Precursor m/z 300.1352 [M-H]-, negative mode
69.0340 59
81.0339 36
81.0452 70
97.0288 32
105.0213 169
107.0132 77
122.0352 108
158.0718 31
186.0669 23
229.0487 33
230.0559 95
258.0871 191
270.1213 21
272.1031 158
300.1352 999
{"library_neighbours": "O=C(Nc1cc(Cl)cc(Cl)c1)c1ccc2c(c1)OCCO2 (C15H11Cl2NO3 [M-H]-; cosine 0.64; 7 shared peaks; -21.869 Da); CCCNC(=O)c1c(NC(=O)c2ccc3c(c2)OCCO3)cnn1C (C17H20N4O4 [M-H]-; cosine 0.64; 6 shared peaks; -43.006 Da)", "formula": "C16H19N3O3", "groups": "amide; benzene ring; pyrazole", "smiles": "Cc1cc(NC(=O)c2ccc3c(c2)OCCO3)n(C(C)C)n1", "instrument": "Orbitrap ID-X", "collision_energy": "stepped or merged NCE 20/45/60"}
